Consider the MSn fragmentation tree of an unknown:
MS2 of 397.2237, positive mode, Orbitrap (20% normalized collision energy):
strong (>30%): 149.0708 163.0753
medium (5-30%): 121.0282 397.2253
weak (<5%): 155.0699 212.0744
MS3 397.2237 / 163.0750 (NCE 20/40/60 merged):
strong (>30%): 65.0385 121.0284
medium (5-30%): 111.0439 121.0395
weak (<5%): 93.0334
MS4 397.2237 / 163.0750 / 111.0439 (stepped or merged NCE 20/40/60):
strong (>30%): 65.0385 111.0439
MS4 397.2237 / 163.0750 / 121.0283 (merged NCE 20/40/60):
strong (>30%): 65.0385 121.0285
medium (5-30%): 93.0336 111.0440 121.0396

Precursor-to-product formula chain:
C22H29N4O3+, minus C12H18N4O gives C10H11O2+, minus C4H4 gives C6H7O2+
C22H29N4O3+, minus C12H18N4O gives C10H11O2+, minus C3H6 gives C7H5O2+
Which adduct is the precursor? [M+H]+
Q: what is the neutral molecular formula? C22H28N4O3
Enter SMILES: CC(C)Oc1ccc(C(=O)N2CCN(C(=O)c3cnn4c3CCCC4)CC2)cc1
